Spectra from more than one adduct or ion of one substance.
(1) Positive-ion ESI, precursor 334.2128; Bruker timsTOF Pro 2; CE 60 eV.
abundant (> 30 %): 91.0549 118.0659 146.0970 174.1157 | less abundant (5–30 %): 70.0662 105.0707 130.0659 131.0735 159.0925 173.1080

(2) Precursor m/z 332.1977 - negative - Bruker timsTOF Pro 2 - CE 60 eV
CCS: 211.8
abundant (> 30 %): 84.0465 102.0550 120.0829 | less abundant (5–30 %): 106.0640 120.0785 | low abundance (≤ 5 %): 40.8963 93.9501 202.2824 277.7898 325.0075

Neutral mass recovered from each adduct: 333.2055 from 334.2128 as [M+H]+, 333.2050 from 332.1977 as [M-H]-.
MolecularFormula: C18H27N3O3. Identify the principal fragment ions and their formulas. from the [M+H]+ precursor, 174.1157 C11H14N2+; 146.0970 C10H12N+; 131.0735 C9H9N+; 118.0659 C8H8N+; 91.0549 C7H7+. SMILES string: Cc1cccc(N2CCN(CCC(=O)N(C)CCC(=O)O)CC2)c1.
